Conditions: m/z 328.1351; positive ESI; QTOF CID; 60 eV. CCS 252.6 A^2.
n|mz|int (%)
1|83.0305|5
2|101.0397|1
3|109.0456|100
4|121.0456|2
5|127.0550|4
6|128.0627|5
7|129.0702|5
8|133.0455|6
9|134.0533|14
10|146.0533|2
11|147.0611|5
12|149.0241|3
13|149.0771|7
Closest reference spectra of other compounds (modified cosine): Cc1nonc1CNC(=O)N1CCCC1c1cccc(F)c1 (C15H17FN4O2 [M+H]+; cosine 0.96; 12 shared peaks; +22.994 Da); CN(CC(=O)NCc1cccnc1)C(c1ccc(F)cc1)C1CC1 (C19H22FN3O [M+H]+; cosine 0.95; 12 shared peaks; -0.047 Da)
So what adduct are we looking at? [M+H]+
Which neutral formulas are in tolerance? C19H18FNO3 (+2.3 ppm), C12H26NO5PS (+2.7 ppm), C11H19F6NO3 (+2.8 ppm), C17H20F3NS (+3.0 ppm), C11H22FN3O5S (+4.3 ppm); 47 CHNOPSFCl formulas within 10 ppm
Give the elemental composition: C19H18FNO3
What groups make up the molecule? amide; benzene ring; aryl fluoride
Proposed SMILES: c1cc(C(C2CC2)N(C)C(=O)c2cccc3c2OCO3)ccc1F
